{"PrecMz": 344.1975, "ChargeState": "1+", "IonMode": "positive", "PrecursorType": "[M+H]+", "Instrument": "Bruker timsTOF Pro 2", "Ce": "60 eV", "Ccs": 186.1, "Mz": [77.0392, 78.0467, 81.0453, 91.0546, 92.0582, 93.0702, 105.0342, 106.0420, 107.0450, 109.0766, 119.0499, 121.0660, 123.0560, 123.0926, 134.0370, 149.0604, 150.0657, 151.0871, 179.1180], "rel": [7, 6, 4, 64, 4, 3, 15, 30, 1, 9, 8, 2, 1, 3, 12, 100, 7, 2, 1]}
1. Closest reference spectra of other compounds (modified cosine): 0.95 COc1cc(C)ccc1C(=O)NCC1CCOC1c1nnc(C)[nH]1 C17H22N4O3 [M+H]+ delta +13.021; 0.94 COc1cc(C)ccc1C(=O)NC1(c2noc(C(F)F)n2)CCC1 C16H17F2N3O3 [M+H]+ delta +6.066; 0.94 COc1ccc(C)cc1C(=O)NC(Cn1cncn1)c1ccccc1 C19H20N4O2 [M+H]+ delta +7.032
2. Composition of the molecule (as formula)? C19H25N3O3
3. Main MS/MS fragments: 149.0604 C9H9O2+, 105.0342 C7H5O+, 91.0546 C7H7+
4. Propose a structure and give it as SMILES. C(=O)(NC1CCCOC1c1cnn(CC)c1)c1ccc(C)cc1OC
5. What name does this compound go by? rac-N-[(2R,3S)-2-(1-ethyl-1H-pyrazol-4-yl)oxan-3-yl]-2-methoxy-4-methylbenzamide
